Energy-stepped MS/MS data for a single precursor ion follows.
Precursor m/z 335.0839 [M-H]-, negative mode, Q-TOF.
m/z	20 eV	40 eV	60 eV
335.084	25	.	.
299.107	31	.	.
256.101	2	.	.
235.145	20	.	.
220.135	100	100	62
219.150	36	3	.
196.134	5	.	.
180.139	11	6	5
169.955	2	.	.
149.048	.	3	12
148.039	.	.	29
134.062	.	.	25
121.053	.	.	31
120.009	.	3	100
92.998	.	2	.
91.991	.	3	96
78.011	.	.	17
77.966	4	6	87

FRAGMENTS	299.107 C13H19N2O4S-; 220.135 C13H18NO2-; 148.039 C8H6NO2-; 77.966 NO2S-
FORMULA	C13H21ClN2O4S
SMILES	CCC(CC)CN(CC)C(=O)c1cc(S(N)(=O)=O)c(Cl)o1
